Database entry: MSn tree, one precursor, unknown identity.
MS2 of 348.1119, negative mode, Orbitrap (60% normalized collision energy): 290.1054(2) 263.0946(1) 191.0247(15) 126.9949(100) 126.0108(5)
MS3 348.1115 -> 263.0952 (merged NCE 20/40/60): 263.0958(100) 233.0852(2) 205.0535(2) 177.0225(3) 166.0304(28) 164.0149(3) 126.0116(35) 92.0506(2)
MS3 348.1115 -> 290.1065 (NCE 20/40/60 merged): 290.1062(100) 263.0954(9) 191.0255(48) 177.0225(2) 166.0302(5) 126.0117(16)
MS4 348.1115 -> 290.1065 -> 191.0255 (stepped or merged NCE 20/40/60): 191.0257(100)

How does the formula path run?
C17H19ClN3O3- -(C2H2O2)-> C15H17ClN3O-
Which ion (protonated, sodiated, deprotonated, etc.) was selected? [M-H]-
Which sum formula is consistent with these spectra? C17H20ClN3O3
Write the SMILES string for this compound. O=C(COc1ccc(Cl)cc1)Nc1cnn(CC2CCOCC2)c1
